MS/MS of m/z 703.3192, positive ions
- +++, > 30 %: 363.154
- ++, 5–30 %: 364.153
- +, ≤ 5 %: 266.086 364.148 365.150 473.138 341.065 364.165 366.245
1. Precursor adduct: [2M+Na]+
2. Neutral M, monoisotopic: 340.1648
3. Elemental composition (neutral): C17H20N6O2
4. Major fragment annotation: 363.154 C17H20N6NaO2+
5. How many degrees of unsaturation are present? 11
6. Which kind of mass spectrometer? Bruker timsTOF Pro 2
7. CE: 40 eV
8. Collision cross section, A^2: 249.1
